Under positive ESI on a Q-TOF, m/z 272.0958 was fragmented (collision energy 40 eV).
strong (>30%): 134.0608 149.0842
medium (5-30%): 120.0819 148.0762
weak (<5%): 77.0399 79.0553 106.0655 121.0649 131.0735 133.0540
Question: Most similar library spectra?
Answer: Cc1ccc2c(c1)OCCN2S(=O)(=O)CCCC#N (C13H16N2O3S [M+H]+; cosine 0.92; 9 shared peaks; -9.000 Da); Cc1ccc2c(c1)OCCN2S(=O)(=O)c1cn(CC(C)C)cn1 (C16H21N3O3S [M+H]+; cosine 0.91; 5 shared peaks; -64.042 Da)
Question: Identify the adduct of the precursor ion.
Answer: [M+H]+
Question: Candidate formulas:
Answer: C10H11F2N5O2 (+1.6 ppm), C12H17NO4S (+2.6 ppm), C11H20Cl2FNO (-7.7 ppm); 22 CHNOPSFCl formulas within 10 ppm
Question: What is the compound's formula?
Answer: C12H17NO4S
Question: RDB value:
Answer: 5
Question: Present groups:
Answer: methoxy, aniline nitrogen, sulfonamide, benzene ring
Question: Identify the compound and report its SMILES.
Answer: COCCS(=O)(=O)N1CCOc2cc(C)ccc21
